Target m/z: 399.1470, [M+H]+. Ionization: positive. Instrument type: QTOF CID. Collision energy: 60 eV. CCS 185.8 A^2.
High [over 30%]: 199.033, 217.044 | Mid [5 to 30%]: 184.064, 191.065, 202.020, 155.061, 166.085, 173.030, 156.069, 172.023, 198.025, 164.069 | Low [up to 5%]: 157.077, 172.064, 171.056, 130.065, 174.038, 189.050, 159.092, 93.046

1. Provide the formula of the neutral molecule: C18H21F3N4OS
2. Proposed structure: Cc1ccc(-c2ncccc2NC(=O)NCC2CCN(CC(F)(F)F)C2)s1
3. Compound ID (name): 1-[2-(5-methylthiophen-2-yl)pyridin-3-yl]-3-{[1-(2,2,2-trifluoroethyl)pyrrolidin-3-yl]methyl}urea
